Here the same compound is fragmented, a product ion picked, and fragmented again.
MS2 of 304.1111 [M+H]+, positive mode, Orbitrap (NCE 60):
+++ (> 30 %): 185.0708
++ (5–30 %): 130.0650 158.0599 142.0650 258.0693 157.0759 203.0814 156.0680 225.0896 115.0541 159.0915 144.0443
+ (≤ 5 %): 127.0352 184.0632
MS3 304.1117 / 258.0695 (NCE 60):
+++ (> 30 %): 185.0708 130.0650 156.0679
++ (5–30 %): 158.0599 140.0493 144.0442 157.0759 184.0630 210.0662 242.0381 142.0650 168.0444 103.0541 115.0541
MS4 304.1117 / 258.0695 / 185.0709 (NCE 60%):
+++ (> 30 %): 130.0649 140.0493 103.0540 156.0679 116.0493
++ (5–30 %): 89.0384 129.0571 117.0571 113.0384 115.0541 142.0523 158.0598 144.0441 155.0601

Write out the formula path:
C15H18N3O2S+, minus C2H6O gives C13H12N3OS+
Formula: C15H17N3O2S
Smiles: CCOC(=O)c1cnc(SC)nc1Nc1ccccc1C
